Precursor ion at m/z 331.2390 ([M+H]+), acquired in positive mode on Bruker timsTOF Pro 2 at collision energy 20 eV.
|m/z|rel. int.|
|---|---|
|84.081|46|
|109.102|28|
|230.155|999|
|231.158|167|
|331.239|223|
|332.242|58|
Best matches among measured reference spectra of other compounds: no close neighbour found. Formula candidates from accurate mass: C17H31FN2O3 (-0.4 ppm), C18H35O3P (-2.0 ppm), C20H30N2O2 (+3.0 ppm), C10H28F2N8O2 (+4.2 ppm), C15H31ClN6 (+5.6 ppm); 13 CHNOPSFCl formulas within 10 ppm. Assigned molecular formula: C20H30N2O2. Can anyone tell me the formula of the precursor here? C20H31N2O2+. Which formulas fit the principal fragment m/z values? 230.155 C15H20NO+, 84.081 C5H10N+. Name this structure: 1-{2-[(3-cyclopentylpropyl)amino]benzoyl}piperidin-3-ol. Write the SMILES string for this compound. O=C(c1ccccc1NCCCC1CCCC1)N1CCCC(O)C1.
